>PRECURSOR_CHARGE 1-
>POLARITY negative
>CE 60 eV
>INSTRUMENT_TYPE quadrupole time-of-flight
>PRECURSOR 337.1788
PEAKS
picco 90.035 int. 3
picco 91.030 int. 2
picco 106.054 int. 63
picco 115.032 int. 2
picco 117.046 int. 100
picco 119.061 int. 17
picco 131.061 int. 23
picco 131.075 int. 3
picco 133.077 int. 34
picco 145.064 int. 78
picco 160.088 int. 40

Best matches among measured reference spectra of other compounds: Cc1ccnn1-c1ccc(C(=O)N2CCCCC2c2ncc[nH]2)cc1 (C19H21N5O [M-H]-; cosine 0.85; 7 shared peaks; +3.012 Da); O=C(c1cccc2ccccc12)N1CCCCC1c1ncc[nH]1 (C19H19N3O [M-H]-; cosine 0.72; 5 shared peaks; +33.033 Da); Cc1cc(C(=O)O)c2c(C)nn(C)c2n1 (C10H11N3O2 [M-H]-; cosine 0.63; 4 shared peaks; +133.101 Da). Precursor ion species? [M-H]-. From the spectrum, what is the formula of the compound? C18H22N6O. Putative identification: 2-(1H-imidazol-2-yl)-1-{1,3,6-trimethyl-1H-pyrazolo[3,4-b]pyridine-4-carbonyl}piperidine. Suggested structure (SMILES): c1cnc(C2CCCCN2C(=O)c2cc(C)nc3c2c(C)nn3C)[nH]1.
